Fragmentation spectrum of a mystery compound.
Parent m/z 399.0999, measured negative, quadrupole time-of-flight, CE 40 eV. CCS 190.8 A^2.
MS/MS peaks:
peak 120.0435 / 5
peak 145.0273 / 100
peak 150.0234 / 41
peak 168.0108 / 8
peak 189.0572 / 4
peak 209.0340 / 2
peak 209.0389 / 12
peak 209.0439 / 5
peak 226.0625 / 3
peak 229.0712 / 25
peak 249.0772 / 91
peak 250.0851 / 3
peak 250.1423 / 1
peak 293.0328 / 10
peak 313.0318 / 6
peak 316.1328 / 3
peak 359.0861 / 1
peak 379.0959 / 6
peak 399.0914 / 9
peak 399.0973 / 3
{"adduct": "[M-H]-", "formula": "C18H19F3N2O3S", "smiles": "O=S(=O)(c1cccc(NCc2ccc(C(F)(F)F)cc2)c1)N1CCOCC1", "name": "3-(morpholine-4-sulfonyl)-N-{[4-(trifluoromethyl)phenyl]methyl}aniline"}
